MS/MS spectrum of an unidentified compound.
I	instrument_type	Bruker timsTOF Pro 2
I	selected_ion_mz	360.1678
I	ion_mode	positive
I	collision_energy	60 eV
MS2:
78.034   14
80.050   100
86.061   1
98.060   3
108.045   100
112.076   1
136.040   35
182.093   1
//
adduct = [M+H]+
neutral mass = 359.1594
fragments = 136.040 C7H6NO2+; 108.045 C6H6NO+; 98.060 C5H8NO+; 80.050 C5H6N+; 78.034 C5H4N+
formula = C17H21N5O4
name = 1-(2-{3-[2-(3-methyl-1,2,4-oxadiazol-5-yl)morpholin-4-yl]azetidin-1-yl}-2-oxoethyl)-1,2-dihydropyridin-2-one
smiles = Cc1noc(C2CN(C3CN(C(=O)Cn4ccccc4=O)C3)CCO2)n1
